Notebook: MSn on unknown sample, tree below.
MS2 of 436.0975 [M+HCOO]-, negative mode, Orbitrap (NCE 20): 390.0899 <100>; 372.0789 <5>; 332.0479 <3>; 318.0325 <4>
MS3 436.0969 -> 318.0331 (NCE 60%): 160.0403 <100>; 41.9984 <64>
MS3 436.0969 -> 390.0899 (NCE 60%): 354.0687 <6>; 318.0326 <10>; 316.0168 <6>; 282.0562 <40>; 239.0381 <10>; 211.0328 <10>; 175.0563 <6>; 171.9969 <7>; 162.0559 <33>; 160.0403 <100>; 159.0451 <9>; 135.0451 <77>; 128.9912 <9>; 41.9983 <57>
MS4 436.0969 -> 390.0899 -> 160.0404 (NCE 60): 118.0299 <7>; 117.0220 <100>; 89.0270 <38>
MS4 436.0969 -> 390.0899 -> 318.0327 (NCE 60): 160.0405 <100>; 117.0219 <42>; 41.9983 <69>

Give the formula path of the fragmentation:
C21H20ClFNO6- -(C2H11FO4)-> C19H9ClNO2-
C21H20ClFNO6- -(CH2O2)-> C20H18ClFNO4- -(C11H12ClFO2)-> C9H6NO2-
C21H20ClFNO6- -(CH2O2)-> C20H18ClFNO4- -(CH9FO2)-> C19H9ClNO2-
{"formula": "C20H19ClFNO4", "name": "Tonabersat", "smiles": "CC(=O)c1ccc2c(c1)C(NC(=O)c1ccc(F)c(Cl)c1)C(O)C(C)(C)O2"}
